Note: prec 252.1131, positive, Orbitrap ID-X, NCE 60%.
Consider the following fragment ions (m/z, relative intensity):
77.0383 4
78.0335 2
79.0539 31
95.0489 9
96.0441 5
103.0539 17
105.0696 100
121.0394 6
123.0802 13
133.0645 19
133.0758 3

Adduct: [M+H]+
Precursor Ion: C15H14N3O+
Formula: C15H13N3O
Rdbe: 11
Smiles: Cc1ccc(C)c(-c2nc(-c3ccccn3)no2)c1
